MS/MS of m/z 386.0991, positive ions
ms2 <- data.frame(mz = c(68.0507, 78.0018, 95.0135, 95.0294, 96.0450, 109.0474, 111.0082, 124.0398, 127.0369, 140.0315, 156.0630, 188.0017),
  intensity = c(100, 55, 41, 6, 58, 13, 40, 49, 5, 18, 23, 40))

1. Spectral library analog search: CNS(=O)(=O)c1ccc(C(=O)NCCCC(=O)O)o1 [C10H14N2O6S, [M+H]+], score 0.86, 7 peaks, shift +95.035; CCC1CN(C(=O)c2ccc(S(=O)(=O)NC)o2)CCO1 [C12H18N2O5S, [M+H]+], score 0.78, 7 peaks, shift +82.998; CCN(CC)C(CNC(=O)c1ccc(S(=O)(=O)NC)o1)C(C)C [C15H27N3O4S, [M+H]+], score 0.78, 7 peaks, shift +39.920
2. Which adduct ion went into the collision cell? [M+H]+
3. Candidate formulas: C27H15NS (-1.8 ppm), C16H17F2N3O4S (+2.7 ppm), C10H20Cl2F3N5O3 (+6.0 ppm), C16H14F3N3O5 (+8.5 ppm), C14H16F5N3O2S (+9.0 ppm); 148 CHNOPSFCl formulas within 10 ppm
4. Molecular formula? C16H17F2N3O4S
5. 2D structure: Fc1ccc(F)c(N2CCN(C(=O)c3ccc(S(=O)(=O)NC)o3)CC2)c1
6. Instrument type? Bruker timsTOF Pro 2
7. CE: 60 eV
8. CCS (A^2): 187.6
